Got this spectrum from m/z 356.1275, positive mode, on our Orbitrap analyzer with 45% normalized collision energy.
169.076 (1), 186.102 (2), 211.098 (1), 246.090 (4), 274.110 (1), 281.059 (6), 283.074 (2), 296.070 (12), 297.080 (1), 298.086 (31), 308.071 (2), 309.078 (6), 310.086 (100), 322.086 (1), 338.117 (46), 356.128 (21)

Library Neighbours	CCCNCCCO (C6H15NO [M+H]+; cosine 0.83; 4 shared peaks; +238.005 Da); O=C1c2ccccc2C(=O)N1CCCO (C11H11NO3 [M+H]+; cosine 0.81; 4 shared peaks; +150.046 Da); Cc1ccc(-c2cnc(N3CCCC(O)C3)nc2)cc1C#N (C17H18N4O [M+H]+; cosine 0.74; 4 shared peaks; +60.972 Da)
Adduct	[M+H]+
Formula	C18H18ClN5O
Groups	alcohol; aniline nitrogen; benzene ring; pyridine; pyrimidine; aryl chloride
Smiles	OCCCNc1cc(-c2ccnc(Nc3cccc(Cl)c3)n2)ccn1
